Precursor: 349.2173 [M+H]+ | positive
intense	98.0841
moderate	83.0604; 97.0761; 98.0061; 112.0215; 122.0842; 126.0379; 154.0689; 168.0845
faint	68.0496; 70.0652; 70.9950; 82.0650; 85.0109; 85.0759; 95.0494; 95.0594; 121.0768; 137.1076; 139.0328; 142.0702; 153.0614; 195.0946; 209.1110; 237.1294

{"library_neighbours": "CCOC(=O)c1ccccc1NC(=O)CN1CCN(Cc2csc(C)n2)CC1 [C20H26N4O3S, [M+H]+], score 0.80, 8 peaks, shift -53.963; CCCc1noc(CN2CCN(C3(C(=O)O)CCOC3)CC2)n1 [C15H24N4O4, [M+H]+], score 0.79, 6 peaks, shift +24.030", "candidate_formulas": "C21H29FO3 (-0.1 ppm), C17H28N6S (+1.2 ppm), C16H29F5O2 (+3.6 ppm), C14H26F2N6O2 (+4.3 ppm), C17H33O5P (+9.9 ppm); 28 CHNOPSFCl formulas within 10 ppm", "formula": "C17H28N6S", "smiles": "CCn1ncnc1CN1CCN(Cc2csc(C(C)(C)C)n2)CC1", "instrument": "Bruker timsTOF Pro 2", "collision_energy": "60 eV", "ccs": "184.0"}
